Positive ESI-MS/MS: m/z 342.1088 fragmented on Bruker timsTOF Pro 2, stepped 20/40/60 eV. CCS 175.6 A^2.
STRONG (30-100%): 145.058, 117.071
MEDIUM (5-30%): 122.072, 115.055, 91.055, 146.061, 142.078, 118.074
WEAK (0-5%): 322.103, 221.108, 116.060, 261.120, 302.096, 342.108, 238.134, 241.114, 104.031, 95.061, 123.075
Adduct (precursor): [M+H]+
So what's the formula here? C15H17F2N3O2S
What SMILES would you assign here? Cn1cc(C(F)F)c(CNS(=O)(=O)C2Cc3ccccc3C2)n1
